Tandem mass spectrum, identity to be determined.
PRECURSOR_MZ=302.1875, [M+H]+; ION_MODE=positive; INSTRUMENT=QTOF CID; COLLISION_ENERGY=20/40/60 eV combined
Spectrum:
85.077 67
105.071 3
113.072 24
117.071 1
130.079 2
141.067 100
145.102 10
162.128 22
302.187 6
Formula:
C17H23N3O2
Compound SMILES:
c1ccc(C2CCCN2C(=O)CN2CCNCC2=O)c(C)c1
